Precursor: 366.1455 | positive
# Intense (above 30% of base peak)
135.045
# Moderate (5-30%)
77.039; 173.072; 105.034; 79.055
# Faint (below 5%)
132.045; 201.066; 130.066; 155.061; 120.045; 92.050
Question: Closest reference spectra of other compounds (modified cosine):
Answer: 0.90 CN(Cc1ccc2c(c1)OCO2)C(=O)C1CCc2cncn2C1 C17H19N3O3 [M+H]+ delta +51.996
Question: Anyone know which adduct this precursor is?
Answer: [M+H]+
Question: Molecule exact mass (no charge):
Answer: 365.1376
Question: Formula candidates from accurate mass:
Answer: C20H19N3O4 (+1.8 ppm), C11H24N7O3PS (-4.6 ppm), C13H21F6N3S (+6.0 ppm); 88 CHNOPSFCl formulas within 10 ppm
Question: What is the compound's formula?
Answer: C20H19N3O4
Question: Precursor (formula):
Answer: C20H20N3O4+
Question: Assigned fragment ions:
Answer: 201.066 C11H9N2O2+; 173.072 C10H9N2O+; 135.045 C8H7O2+; 132.045 C8H6NO+; 130.066 C9H8N+; 105.034 C7H5O+; 79.055 C6H7+; 77.039 C6H5+
Question: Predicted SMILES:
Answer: CN(Cc1ccc2c(c1)OCO2)C(=O)CCc1nc2ccccc2c(=O)[nH]1
Question: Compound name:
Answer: N-[(1,3-dioxaindan-5-yl)methyl]-N-methyl-3-(4-oxo-3,4-dihydroquinazolin-2-yl)propanamide
Question: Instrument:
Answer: Bruker timsTOF Pro 2
Question: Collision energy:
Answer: 60 eV
Question: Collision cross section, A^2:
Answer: 188.8
